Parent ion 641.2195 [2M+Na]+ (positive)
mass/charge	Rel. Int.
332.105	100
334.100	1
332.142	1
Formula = C14H19N3O3S
Instrument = Bruker timsTOF Pro 2
Collision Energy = 40 eV
Ccs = 246.6
